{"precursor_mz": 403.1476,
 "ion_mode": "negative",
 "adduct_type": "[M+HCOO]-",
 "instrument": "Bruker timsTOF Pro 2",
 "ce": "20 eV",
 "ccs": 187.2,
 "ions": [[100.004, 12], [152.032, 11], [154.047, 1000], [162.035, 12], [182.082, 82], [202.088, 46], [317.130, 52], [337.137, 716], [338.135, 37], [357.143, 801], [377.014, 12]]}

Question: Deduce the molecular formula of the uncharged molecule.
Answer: C17H21F3N2O3
Question: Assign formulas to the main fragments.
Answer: 357.143 C17H20F3N2O3-, 337.137 C17H19F2N2O3-, 154.047 C8H6F2N-
Question: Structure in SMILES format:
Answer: COC1CCCCN(CC(=O)NCCc2ccc(F)c(F)c2F)C1=O
